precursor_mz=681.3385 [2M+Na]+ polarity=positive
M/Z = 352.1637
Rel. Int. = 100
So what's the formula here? C18H23N3O3. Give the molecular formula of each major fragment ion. 352.1637 C18H23N3NaO3+. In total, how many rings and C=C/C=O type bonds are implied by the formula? 9. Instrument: Bruker timsTOF Pro 2. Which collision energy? 60 eV. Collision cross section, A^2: 252.6.
